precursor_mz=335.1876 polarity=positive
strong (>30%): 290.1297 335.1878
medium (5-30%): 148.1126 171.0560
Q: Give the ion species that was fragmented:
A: [M+H]+
Q: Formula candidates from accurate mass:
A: C20H22N4O (+2.9 ppm), C12H23F5N4O (+3.4 ppm), C15H22F4N4 (+6.8 ppm); 31 CHNOPSFCl formulas within 10 ppm
Q: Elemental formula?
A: C20H22N4O
Q: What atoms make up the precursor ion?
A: C20H23N4O+
Q: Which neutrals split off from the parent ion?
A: C2H7N (dimethylamine or ethylamine) to 290.1297
Q: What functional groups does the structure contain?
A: amide, tertiary amine, benzene ring, pyrazole
Q: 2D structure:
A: CN(C)CC(NC(=O)c1ccc(-n2cccn2)cc1)c1ccccc1
Q: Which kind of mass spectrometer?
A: Bruker timsTOF Pro 2
Q: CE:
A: 20 eV
Q: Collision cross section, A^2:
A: 189.8
